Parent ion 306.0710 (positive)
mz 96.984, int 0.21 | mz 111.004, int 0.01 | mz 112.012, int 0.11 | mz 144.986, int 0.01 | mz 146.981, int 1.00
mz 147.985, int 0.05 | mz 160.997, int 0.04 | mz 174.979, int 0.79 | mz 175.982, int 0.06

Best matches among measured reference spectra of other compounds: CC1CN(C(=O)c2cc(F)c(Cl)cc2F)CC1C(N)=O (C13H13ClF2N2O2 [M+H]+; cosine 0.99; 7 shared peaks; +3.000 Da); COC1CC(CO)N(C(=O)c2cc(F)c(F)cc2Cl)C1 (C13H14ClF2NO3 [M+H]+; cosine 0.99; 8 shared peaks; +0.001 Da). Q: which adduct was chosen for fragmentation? [M+H]+. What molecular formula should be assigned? C13H14ClF2NO3. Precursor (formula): C13H15ClF2NO3+. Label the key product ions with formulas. 146.981 C6H2ClF2+; 112.012 C6H2F2+. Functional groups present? amide; alcohol; methoxy; benzene ring; pyrrolidine; aryl fluoride; aryl chloride. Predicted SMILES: COC1CC(CO)N(C(=O)c2cc(F)c(Cl)cc2F)C1. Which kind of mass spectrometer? Bruker timsTOF Pro 2. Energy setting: 60 eV. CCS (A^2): 161.9.
